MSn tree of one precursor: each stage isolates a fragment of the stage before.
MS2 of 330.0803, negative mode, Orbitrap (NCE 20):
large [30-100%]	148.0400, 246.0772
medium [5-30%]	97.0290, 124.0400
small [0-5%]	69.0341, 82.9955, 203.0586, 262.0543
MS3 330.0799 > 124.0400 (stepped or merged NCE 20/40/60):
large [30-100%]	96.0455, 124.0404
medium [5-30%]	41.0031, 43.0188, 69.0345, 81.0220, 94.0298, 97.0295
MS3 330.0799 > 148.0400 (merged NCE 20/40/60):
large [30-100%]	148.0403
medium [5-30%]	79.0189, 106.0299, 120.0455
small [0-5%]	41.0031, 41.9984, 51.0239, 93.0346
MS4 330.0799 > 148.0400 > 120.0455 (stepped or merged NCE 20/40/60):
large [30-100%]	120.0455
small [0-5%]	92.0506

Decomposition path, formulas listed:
C17H16NO4S- -(C11H10O2S)-> C6H6NO2-
Which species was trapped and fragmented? [M-H]-. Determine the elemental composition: C17H17NO4S. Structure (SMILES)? Cc1cc(C(=O)NCC(O)(c2ccoc2)c2cccs2)c(C)o1.
